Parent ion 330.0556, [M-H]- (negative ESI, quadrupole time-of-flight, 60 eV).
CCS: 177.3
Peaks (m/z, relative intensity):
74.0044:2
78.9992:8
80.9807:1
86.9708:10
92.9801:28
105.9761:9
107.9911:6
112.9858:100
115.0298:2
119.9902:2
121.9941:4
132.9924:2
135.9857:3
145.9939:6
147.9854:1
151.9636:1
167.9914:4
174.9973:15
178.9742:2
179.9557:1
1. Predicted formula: C13H15F2N3OS2
2. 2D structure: C(=O)(NCc1nnc(C(C)(C)C)s1)c1ccsc1C(F)F
